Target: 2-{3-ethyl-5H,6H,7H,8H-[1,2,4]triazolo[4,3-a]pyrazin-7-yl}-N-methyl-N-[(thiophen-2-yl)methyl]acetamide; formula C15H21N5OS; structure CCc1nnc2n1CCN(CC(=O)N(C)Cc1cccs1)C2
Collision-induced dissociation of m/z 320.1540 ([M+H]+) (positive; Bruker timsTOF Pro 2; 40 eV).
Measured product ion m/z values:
strong (>30%): 97.011
medium (5-30%): 110.072 137.108 151.098 152.106 165.114
weak (<5%): 124.087 135.092 137.083 138.105 320.153
